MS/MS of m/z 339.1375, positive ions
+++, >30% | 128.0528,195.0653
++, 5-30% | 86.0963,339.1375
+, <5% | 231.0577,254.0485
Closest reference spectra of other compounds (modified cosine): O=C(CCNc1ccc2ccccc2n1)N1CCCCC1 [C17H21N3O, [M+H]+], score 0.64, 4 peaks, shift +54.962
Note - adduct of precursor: [M+H]+
From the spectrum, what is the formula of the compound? C16H22N2O4S
Formula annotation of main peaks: 195.0653 C10H11O4+, 128.0528 C6H10NS+, 86.0963 C5H12N+
Please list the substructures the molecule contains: amide; methoxy; benzene ring; piperidine
Enter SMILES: COc1cc(C(=O)NC(=S)N2CCCCC2)cc(OC)c1OC
Instrument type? Orbitrap ID-X
Energy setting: 15% (normalized)
